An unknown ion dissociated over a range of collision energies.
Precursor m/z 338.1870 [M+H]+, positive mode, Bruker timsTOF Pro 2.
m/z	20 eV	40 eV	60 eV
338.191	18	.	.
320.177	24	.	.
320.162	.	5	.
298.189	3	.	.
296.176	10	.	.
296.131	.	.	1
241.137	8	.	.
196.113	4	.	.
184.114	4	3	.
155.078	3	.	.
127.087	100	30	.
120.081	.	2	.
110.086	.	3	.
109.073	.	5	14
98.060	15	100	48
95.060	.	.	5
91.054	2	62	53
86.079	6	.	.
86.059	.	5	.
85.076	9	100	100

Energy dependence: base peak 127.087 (C6H11N2O+) at low CE -> 85.076 (C4H9N2+) at high CE.
Which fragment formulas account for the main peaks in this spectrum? 320.177 C20H22N3O+; 296.176 C18H22N3O+; 127.087 C6H11N2O+; 98.060 C5H8NO+; 91.054 C7H7+; 85.076 C4H9N2+
MolecularFormula: C20H23N3O2
Molecular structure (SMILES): C1CC(=O)NCCN1CC(=O)N(Cc1ccccc1)c1ccccc1
